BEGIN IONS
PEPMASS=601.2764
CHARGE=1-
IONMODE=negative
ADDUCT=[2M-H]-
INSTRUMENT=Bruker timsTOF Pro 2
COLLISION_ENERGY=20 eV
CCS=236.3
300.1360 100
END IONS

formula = C16H19N3O3
fragments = 300.1360 C16H18N3O3-
